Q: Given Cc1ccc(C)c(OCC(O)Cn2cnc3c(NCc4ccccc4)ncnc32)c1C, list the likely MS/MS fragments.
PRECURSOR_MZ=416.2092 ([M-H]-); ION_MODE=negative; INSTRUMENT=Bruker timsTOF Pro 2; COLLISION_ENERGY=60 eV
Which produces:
High:
135.0818 [C9H11O-]
Mid:
238.1099 [C13H12N5-] 146.0465 [C6H4N5-]
Low:
119.0368 [C5H3N4-] 236.0934 [C13H10N5-] 117.0208 [C5HN4-] 224.0944 [C12H10N5-]
CCS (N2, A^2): 208.8
